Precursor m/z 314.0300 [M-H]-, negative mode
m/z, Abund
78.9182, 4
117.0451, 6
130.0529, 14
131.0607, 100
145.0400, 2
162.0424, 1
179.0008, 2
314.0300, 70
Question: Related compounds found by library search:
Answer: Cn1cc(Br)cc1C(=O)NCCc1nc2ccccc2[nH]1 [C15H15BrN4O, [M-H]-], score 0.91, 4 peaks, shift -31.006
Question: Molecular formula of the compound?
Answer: C15H14BrN3
Question: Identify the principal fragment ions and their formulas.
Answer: 131.0607 C8H7N2-, 130.0529 C8H6N2-, 117.0451 C7H5N2-
Question: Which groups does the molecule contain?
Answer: secondary amine, benzene ring, imidazole, aryl bromide
Question: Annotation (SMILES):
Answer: Brc1ccc(CNCc2nc3ccccc3[nH]2)cc1
Question: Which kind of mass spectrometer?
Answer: Orbitrap ID-X
Question: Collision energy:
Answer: merged NCE 20/45/60
